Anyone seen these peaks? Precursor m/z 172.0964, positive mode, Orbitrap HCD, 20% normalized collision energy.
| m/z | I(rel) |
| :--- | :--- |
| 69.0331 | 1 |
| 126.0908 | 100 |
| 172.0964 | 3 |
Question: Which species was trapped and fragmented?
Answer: [M+H]+
Question: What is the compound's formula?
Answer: C8H13NO3
Question: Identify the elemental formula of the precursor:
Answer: C8H14NO3+
Question: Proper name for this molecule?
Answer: 2-(2-oxopyrrolidin-1-yl)butanoic Acid
Question: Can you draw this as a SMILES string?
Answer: C(CC)(C(=O)O)N1CCCC1=O
